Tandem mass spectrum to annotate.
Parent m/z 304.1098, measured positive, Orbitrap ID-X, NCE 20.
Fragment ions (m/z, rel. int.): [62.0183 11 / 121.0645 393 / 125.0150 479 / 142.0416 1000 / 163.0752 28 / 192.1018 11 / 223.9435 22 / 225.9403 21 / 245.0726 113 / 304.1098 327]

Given [M+H]+, one obtains M = 304.1098 - 1.0073 = 303.1025 Da.
Of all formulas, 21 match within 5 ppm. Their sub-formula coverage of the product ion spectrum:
C8H14FN9OS -0.3 ppm, 98%
C17H18ClNO2 -0.3 ppm, 97%
C16H18NO3P +0.3 ppm, 97%
C12H15F2N3O4 -1.8 ppm, 97%
C15H14FN3O3 +2.0 ppm, 97%
Tie-break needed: C17H18ClNO2 = C8H14FN9OS on fragment coverage. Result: C17H18ClNO2 (-0.3 ppm, RDBE 9).
Fragment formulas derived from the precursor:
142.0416 C7H9ClN+, loss of C10H10O2
125.0150 C7H6Cl+, loss of C10H13NO2; chlorobenzyl
121.0645 C8H9O+, loss of C9H10ClNO; methoxybenzyl
Possible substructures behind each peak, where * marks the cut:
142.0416 *NCc1ccccc1Cl
125.0150 *Cc1ccccc1Cl
121.0645 *Cc1ccc(OC)cc1
The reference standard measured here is N-(2-chlorobenzyl)-3-(4-methoxyphenyl)propanamide, C17H18ClNO2, COc1ccc(CCC(=O)NCc2ccccc2Cl)cc1.
